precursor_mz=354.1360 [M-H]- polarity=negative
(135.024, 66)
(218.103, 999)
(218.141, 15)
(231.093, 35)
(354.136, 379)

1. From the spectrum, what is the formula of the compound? C18H18FN5O2
2. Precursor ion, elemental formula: C18H17FN5O2-
3. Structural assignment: Cc1cc(NC(=O)Cc2ccc(F)cc2)n(-c2nc(=O)c(C)c(C)[nH]2)n1
4. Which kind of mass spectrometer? Orbitrap ID-X
5. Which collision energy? 20% (normalized)
